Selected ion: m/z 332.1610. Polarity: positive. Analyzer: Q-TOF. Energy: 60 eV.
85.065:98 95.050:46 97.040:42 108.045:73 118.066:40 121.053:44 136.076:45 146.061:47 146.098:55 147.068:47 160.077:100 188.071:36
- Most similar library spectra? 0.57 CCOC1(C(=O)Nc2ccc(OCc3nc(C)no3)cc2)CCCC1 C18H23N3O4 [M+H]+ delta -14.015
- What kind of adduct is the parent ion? [M+H]+
- From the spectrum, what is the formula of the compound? C17H21N3O4
- formula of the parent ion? C17H22N3O4+
- Major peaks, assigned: 160.077 C10H10NO+; 147.068 C9H9NO+; 146.098 C10H12N+; 146.061 C9H8NO+; 121.053 C7H7NO+; 108.045 C6H6NO+; 95.050 C6H7O+; 85.065 C5H9O+
- Structure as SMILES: COCCC1(C(=O)Nc2ccc(OCc3noc(C)n3)cc2)CC1
- Best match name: 1-(2-methoxyethyl)-N-{4-[(5-methyl-1,2,4-oxadiazol-3-yl)methoxy]phenyl}cyclopropane-1-carboxamide
